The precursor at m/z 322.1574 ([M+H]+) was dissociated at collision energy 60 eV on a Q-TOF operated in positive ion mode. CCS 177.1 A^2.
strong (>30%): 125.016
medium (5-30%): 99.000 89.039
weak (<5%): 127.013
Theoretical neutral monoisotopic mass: 321.1496. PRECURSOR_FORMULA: C18H25ClNO2+. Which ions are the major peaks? 125.016 C7H6Cl+, 89.039 C7H5+. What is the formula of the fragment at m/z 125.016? C7H6Cl+. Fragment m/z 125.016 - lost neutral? C11H19NO2. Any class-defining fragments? 125.016 = chlorobenzyl. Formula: C18H24ClNO2. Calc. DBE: 7. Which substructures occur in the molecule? carboxylic acid; tertiary amine; benzene ring; aryl chloride. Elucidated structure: O=C(O)CCCN(Cc1ccc(Cl)cc1)CC1CC2CC2C1.
